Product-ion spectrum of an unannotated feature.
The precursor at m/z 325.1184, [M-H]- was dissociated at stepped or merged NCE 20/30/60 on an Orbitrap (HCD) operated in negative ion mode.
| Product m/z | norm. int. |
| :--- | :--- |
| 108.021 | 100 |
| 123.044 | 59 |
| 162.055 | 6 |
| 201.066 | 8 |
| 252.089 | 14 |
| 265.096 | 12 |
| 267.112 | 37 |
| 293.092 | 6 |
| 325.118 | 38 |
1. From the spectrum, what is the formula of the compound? C18H18N2O4
2. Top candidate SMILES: COc1ccccc1OCC(=O)Nc1ccc2c(c1)CC(=O)N2C
